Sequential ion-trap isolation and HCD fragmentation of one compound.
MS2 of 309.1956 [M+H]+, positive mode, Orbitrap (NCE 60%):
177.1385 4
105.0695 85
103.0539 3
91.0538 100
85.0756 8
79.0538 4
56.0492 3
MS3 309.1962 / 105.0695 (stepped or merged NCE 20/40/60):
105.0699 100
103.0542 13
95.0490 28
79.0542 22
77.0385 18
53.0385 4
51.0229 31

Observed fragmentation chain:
C20H25N2O+, minus C12H16N2O gives C8H9+
- what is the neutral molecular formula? C20H24N2O
- Which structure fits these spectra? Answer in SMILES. CC(C(=O)N1CCN(Cc2ccccc2)CC1)c1ccccc1
